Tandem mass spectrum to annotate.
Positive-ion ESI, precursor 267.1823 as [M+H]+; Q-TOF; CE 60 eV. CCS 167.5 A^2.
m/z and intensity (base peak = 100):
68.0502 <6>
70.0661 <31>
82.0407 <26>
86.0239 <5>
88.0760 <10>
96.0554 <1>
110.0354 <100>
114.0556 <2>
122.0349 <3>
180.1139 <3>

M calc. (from [M+H]+): 267.1823 - 1.0073 = 266.1750 Da
There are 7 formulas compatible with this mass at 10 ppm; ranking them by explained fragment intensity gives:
C13H22N4O2 +2.8 ppm, 100%
C11H27N2O3P -3.4 ppm, 93%
C8H23ClN8 +6.0 ppm, 79%
C12H27ClN2O2 -4.1 ppm, 62%
C10H23FN4O3 -1.5 ppm, 38%
Scoring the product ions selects C13H22N4O2 (mass error +2.8 ppm, RDBE 5).
Reading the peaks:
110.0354 C4H4N3O+, loss of C9H19NO
88.0760 C4H10NO+, loss of C9H13N3O
86.0239 C3H4NO2+, loss of C10H19N3
82.0407 C3H4N3+, loss of C10H19NO2
70.0661 C4H8N+, loss of C9H15N3O2; pyrrolinium (proline/pyrrolidine immonium)
68.0502 C4H6N+, loss of C9H17N3O2
Substructures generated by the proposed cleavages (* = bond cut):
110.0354 *C(=O)Nc1ccn(*)n1
88.0760 *N1CCC(O)C1
82.0407 *Nc1ccn(*)n1
70.0661 *C1CCN(*)C1
All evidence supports C13H22N4O2 with the connectivity CC(C)CCn1ccc(NC(=O)N2CCC(O)C2)n1.
